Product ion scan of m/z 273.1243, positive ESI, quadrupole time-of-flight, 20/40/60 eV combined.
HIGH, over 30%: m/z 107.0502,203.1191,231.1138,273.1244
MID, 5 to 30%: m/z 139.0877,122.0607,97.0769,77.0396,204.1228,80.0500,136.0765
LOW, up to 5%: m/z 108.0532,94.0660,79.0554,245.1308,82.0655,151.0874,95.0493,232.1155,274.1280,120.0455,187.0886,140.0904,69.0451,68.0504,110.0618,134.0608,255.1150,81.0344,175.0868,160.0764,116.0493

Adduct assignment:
[M+H-CH3OH]+
Anyone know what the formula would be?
C16H20N2O4
Can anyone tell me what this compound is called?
9-[2-(4-hydroxyphenyl)-2-methoxyacetyl]-3,9-diazabicyclo[4.2.1]nonan-4-one
Give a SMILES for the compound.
C(OC)(C(=O)N1C2CCC1CC(=O)NC2)c1ccc(O)cc1
